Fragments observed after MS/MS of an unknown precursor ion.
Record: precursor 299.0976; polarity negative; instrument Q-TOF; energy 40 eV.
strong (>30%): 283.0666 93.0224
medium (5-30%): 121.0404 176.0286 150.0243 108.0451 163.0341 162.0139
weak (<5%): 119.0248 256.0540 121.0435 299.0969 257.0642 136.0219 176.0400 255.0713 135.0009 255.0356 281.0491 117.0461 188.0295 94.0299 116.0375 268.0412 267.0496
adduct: [M-H]-
formula: C15H16N4OS
smiles: c1(CNc2ncnc3sc(CC)cc23)cncc(OC)c1
